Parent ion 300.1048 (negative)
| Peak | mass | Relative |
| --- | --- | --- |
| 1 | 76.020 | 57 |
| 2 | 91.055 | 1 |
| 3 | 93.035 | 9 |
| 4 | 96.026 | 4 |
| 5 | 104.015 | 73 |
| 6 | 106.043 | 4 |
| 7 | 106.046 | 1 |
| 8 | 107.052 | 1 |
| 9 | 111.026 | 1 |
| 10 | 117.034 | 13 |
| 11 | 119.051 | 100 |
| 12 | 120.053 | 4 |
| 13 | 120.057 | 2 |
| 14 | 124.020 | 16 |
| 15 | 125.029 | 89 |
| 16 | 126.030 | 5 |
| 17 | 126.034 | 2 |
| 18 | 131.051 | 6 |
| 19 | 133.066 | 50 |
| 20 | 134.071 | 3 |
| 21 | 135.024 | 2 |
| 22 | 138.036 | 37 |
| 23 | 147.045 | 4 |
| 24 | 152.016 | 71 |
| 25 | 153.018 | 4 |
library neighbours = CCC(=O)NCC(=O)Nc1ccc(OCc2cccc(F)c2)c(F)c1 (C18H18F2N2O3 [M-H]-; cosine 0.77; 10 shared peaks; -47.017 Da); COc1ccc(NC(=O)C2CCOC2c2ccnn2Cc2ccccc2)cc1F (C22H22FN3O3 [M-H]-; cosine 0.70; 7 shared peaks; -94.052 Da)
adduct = [M-H]-
candidate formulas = C17H16FNO3 (+2.2 ppm), C12H20ClN5S (-2.4 ppm), C13H15N7S (+3.7 ppm), C8H21FN5O2PS (-5.6 ppm), C10H21F2N3OS2 (+8.9 ppm); 39 CHNOPSFCl formulas within 10 ppm
formula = C17H16FNO3
fragments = 152.016 C7H3FNO2-, 125.029 C6H4FNO-, 119.051 C8H7O-
smiles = Fc1cc(NC(=O)C2COc3ccccc3C2)ccc1OC
name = N-(3-fluoro-4-methoxyphenyl)-3,4-dihydro-2H-1-benzopyran-3-carboxamide
instrument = Bruker timsTOF Pro 2
collision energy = 60 eV
ccs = 172.6
